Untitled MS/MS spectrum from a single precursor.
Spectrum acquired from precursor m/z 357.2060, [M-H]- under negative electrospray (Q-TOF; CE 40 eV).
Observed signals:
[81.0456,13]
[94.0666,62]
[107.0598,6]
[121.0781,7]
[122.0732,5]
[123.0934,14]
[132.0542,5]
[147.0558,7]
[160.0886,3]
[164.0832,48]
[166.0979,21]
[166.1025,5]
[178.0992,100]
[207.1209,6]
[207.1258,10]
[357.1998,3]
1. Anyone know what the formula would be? C18H26N6O2
2. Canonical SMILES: CNC(=O)C1CN(C(=O)c2c(C)n[nH]c2C(C)C)CC1c1cnn(C)c1
